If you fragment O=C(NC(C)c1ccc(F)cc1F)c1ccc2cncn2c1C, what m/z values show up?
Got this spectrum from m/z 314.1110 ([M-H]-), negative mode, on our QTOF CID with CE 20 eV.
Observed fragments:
#,mz,Rel. Int.,label
1,131.0617,0.064,C8H7N2-
2,156.0569,1.000,C9H6N3-
3,162.0365,0.079,C9H5FNO-
4,223.0686,0.042,
5,251.0995,0.091,
6,252.0946,0.136,C15H11FN3-
7,276.0949,0.021,
8,279.0815,0.031,C16H10FN3O-
9,294.1051,0.090,C17H13FN3O-
10,314.1115,0.083,C17H14F2N3O-
